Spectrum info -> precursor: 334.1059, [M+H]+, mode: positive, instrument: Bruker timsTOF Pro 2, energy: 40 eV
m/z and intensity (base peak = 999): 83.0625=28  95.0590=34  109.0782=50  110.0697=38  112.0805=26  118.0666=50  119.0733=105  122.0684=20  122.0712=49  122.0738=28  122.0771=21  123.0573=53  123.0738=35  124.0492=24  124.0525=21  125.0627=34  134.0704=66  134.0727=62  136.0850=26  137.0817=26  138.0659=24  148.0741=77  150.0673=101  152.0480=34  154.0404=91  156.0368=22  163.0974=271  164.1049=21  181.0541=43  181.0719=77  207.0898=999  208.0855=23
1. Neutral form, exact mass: 333.0993
2. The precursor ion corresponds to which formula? C15H17ClN5O2+
3. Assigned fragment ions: 119.0733 C8H9N+, 118.0666 C8H8N+
4. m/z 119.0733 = C8H9N+
5. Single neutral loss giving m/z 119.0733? C7H8ClN4O2
6. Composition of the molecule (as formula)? C15H16ClN5O2
7. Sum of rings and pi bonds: 10
8. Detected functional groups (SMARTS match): aniline nitrogen, benzene ring, imidazole, pyrimidine, aryl chloride
9. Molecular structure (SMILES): Cn1c(=O)c2c(ncn2CCNc2ccc(Cl)cc2)n(C)c1=O
10. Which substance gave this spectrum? 7-{2-[(4-chlorophenyl)amino]ethyl}-1,3-dimethyl-2,3,6,7-tetrahydro-1H-purine-2,6-dione
